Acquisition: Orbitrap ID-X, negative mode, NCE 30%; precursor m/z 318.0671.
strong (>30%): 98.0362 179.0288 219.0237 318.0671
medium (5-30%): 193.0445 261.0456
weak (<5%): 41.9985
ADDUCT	[M-H]-
NEUTRAL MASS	319.0739
FRAGMENTS	219.0237 C10H7N2O2S-; 179.0288 C8H7N2OS-; 98.0362 C3H4N3O-
FORMULA	C13H13N5O3S
SMILES	Cc1noc(NC(=O)Cn2cnc3sc(C)c(C)c3c2=O)n1
